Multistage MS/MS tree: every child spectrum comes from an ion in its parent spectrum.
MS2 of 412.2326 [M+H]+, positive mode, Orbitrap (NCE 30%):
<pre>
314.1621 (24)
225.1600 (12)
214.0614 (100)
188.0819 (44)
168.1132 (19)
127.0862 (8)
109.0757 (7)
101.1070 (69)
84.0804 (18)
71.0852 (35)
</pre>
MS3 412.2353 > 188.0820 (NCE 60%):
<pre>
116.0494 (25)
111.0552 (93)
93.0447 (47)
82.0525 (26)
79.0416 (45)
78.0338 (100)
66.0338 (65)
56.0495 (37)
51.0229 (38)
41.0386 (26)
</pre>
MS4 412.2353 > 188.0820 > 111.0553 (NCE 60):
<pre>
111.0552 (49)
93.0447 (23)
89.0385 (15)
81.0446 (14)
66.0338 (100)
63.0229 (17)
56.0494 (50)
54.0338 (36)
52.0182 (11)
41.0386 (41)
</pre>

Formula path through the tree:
C22H30N5O3+ -(C12H20N2O2)-> C10H10N3O+ -(C5H3N)-> C5H7N2O+
{"formula": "C22H29N5O3", "smiles": "N(C(=O)NC1CCN(C(=O)C(CC)CC)CC1)c1ccc(Oc2cccnc2)nc1"}
